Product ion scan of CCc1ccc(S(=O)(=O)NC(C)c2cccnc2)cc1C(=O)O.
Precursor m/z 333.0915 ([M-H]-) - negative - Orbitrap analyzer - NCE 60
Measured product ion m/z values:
over 30% | 63.9622 [O2S-]; 64.9700 [HO2S-]; 79.9810 [H2NO2S-]; 156.0126 [C6H6NO2S-]
5 to 30% | 44.9979 [CHO2-]; 61.9704 [NOS-]; 167.0167 [C8H7O2S-]; 185.0396
